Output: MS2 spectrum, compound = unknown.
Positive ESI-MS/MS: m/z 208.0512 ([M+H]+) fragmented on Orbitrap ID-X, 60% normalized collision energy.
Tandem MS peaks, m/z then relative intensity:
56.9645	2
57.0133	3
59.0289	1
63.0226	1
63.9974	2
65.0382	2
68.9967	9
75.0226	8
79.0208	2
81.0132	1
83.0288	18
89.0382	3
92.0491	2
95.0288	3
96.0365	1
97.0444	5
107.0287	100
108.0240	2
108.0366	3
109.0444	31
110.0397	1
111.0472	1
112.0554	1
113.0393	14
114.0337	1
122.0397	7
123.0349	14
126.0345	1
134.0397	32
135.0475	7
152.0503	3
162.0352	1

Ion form [M+H]+; neutral M computed as 208.0512 - 1.0073 = 207.0439.
We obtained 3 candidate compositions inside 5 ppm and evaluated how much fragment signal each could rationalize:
C9H6FN3O2 -2.3 ppm, 97%
C12H5N3O +3.2 ppm, 6%
C10H10NO2P -4.8 ppm, 9%
The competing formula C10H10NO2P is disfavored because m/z 109.0444, explained by C9H6FN3O2 as C7H6F+, is not a subformula ion of it.
Consensus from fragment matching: C9H6FN3O2 (-2.3 ppm error, RDBE 8).
Formulas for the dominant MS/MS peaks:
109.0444 C7H6F+, loss of C2HN3O2; fluorobenzyl
97.0444 C6H6F+, loss of C3HN3O2
95.0288 C6H4F+, loss of C3H3N3O2
75.0226 C6H3+, loss of C3H4FN3O2
Pretty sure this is O=C(O)c1cn(-c2ccc(F)cc2)nn1 - formula checks out as C9H6FN3O2.
